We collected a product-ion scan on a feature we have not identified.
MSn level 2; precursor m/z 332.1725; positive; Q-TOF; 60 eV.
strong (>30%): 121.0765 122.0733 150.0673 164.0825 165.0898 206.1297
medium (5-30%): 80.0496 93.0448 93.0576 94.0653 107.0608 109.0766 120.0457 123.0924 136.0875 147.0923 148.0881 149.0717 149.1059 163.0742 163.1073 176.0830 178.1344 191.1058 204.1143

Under [M+H]+, neutral M equals 332.1725 - 1.0073 = 331.1652 Da.
Elemental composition C16H21N5O3 (+2.4 ppm, RDBE 9), picked from 36 formulas within 10 ppm.
Subformula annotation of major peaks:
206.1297 C11H16N3O+, loss of C5H6N2O2
164.0825 C8H10N3O+, loss of C8H12N2O2
150.0673 C7H8N3O+, loss of C9H14N2O2
122.0733 C6H8N3+, loss of C10H14N2O3
121.0765 C7H9N2+, loss of C9H13N3O3
Bond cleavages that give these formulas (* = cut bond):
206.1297 *C(CC)N1CCc2nn(C)c(=O)cc2C1
164.0825 *N1CCc2nn(C)c(=O)cc2C1
150.0673 *N1CCc2nn(*)c(=O)cc2C1
These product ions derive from CCC(C(=O)Nc1cc(C)on1)N1CCc2nn(C)c(=O)cc2C1, molecular formula C16H21N5O3.
